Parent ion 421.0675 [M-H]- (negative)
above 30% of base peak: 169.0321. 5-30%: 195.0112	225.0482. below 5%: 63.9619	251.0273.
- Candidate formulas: C19H22ClF3OS2 (-1.2 ppm), C22H18N2O3S2 (-2.6 ppm), C11H16Cl2F4N8O (-3.0 ppm), C14H19FN4O6S2 (+4.2 ppm), C14H17ClF6N4S (-4.5 ppm); 153 CHNOPSFCl formulas within 5 ppm
- Molecular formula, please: C22H18N2O3S2
- Report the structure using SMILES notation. Cc1ccc(S(=O)(=O)CC(=O)Nc2nc(-c3ccc4ccccc4c3)cs2)cc1
- Instrument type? Orbitrap ID-X
- Which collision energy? 30% (normalized)
